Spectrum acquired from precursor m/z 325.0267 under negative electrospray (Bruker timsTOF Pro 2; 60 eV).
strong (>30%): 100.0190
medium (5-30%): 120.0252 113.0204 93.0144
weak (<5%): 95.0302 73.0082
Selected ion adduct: [M-H]-. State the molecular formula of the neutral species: C14H9F3N2O2S. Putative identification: N-[(5-cyano-2-fluorophenyl)methyl]-2,5-difluorobenzene-1-sulfonamide. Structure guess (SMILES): C(NS(=O)(=O)c1cc(F)ccc1F)c1cc(C#N)ccc1F.
